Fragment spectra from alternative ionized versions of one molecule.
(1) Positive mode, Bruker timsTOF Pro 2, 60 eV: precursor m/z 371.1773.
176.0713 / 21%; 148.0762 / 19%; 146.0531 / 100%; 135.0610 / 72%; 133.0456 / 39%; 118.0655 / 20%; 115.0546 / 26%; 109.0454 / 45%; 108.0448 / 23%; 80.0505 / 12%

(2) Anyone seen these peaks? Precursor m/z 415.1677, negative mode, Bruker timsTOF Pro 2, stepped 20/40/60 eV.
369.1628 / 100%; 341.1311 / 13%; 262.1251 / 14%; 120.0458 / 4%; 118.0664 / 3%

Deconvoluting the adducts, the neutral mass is 370.1700 from 371.1773 as [M+H]+; 370.1695 from 415.1677 as [M+HCOO]-.
- Which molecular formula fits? C21H23FN2O3
- Assigned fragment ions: from the [M+HCOO]- precursor, 369.1628 C21H22FN2O3-; 341.1311 C19H18FN2O3-; 262.1251 C15H17FNO2-; 120.0458 C7H6NO-; 118.0664 C8H8N-
- Name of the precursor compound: (2S,3S)-N-[2-(4-fluorophenyl)oxan-4-yl]-2-(pyridin-3-yl)oxolane-3-carboxamide
- Please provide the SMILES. O=C(NC1CCOC(c2ccc(F)cc2)C1)C1CCOC1c1cccnc1
